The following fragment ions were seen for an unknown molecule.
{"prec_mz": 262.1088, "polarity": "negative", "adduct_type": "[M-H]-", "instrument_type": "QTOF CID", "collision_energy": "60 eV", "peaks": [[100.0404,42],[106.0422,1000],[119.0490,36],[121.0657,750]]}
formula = C14H17NO4
smiles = CCc1ccccc1OCC(=O)NC1(C(=O)O)CC1
